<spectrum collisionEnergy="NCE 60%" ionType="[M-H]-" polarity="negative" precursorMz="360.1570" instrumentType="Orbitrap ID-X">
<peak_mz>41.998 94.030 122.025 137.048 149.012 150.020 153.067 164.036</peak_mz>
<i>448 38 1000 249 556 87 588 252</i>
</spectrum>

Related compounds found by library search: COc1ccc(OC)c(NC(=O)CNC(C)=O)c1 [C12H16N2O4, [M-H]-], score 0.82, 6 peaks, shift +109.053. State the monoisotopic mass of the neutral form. 361.1638. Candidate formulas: C18H23N3O5 (+1.4 ppm), C19H19N7O (-2.3 ppm), C17H28ClNO5 (-3.7 ppm), C12H24N7O4P (+4.3 ppm); 31 CHNOPSFCl formulas within 5 ppm. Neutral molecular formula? C18H23N3O5. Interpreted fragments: 153.067 C7H9N2O2-; 149.012 C7H3NO3-; 122.025 C6H4NO2-. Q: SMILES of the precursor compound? C(C)(C(=O)Nc1ccc(OC)c(OC)c1)N1C(=O)NC2(CCCC2)C1=O.
